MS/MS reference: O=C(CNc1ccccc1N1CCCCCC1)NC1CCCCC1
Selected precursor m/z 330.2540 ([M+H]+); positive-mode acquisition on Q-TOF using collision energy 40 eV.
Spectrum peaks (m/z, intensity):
strong (>30%): 203.1549
medium (5-30%): 330.2542 188.1310 187.1236 146.0840 145.0765 133.0767 119.0606
weak (<5%): 190.1465 172.1129 160.0987 159.0922 132.0684 121.0767 118.0543
